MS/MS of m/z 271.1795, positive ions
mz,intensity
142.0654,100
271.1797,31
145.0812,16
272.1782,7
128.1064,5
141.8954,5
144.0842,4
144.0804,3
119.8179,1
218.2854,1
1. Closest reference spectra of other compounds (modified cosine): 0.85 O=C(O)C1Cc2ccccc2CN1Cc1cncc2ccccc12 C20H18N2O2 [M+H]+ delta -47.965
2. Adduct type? [M+H]+
3. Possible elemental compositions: C7H20F2N8O (-2.2 ppm), C17H22N2O (-3.7 ppm), C9H24ClFN6 (-4.7 ppm), C9H23FN4O4 (+7.0 ppm); 8 CHNOPSFCl formulas within 10 ppm
4. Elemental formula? C17H22N2O
5. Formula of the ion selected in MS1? C17H23N2O+
6. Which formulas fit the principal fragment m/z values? 144.0804 C10H10N+, 142.0654 C10H8N+, 128.1064 C7H14NO+
7. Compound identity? rac-[(2R,4S)-4-methyl-1-[(quinolin-5-yl)methyl]piperidin-2-yl]methanol
8. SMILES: CC1CCN(Cc2cccc3ncccc23)C(CO)C1
9. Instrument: Bruker timsTOF Pro 2
10. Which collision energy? 20 eV
